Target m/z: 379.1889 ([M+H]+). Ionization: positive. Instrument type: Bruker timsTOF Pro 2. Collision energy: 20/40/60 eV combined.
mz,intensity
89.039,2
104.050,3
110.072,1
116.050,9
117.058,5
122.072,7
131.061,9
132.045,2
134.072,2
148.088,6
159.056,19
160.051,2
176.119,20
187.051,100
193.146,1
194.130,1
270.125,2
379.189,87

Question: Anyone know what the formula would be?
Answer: C20H22N6O2
Question: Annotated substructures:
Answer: amide, aniline nitrogen, benzene ring, piperidine, imidazole
Question: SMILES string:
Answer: Cc1ccc(N2CCCC(NC(=O)c3ccc(-n4cc[nH]c4=O)cc3)C2)nn1
